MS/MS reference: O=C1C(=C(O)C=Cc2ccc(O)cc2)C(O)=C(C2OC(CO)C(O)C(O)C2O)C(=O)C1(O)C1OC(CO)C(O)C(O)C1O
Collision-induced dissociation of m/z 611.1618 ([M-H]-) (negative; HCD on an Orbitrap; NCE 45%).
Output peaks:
ProductMz  abundance  Ion
================================
101.024    23         C4H5O3-
119.049    66         C8H7O-
131.034    47         C5H7O4-
145.029    33
153.019    24         C7H5O4-
167.034    26         C8H7O4-
183.029    27         C8H7O5-
193.013    40         C9H5O5-
207.050    91         C7H11O7-
243.065    38         C14H11O4-
255.065    37         C15H11O4-
257.044    38         C14H9O5-
286.047    58         C15H10O6-
287.055    100        C15H11O6-
299.056    33         C16H11O6-
300.063    49         C16H12O6-
313.071    88         C17H13O6-
333.081    36         C13H17O10-
353.066    29         C19H13O7-
358.068    38         C18H14O8-
